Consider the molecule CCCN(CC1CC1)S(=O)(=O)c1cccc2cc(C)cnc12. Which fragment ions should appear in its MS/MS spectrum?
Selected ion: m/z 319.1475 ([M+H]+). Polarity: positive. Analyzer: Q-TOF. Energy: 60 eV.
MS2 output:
89.039 34
115.055 999
130.066 51 C9H8N+
140.050 69 C10H6N+
141.058 68 C10H7N+
142.066 327 C10H8N+
162.037 22 C9H8NS+
174.037 41
CCS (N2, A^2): 173.3
